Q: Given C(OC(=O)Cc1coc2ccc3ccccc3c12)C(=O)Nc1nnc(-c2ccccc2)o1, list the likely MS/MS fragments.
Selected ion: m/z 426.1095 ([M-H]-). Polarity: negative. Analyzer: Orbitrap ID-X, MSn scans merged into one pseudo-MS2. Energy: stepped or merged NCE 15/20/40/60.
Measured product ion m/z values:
[41.0143, 19], [41.9983, 7], [99.0198, 87], [145.0404, 11], [160.0512, 9], [161.0354, 29], [218.0565, 100], [426.1094, 12]
